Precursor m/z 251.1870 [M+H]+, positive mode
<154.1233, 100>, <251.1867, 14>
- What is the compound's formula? C13H22N4O
- Assign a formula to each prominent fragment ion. 154.1233 C9H16NO+
- Fragment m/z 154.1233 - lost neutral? C4H7N3
- Proposed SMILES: n1nc(CN2CCOC3CCCCC32)n(C)c1C
- Structure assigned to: 4-[(4,5-dimethyl-4H-1,2,4-triazol-3-yl)methyl]-octahydro-2H-1,4-benzoxazine
- Instrument: Bruker timsTOF Pro 2
- Energy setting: 20 eV
- Collision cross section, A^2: 160.2
